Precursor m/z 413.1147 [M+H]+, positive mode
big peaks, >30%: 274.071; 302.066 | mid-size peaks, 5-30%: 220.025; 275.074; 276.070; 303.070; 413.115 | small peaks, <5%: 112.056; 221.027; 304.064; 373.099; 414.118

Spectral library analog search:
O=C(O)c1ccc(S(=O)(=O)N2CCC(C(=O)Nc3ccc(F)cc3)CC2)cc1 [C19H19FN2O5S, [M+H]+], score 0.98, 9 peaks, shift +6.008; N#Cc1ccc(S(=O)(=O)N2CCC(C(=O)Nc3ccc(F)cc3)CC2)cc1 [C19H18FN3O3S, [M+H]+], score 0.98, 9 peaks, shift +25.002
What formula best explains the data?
C19H19F3N2O3S
Which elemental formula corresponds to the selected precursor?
C19H20F3N2O3S+
Putative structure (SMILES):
O=C(Nc1ccc(F)cc1)C1CCN(S(=O)(=O)c2ccc(C(F)F)cc2)CC1
Compound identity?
1-[4-(difluoromethyl)benzenesulfonyl]-N-(4-fluorophenyl)piperidine-4-carboxamide
MS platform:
Bruker timsTOF Pro 2
Which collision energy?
20 eV
CCS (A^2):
191.9
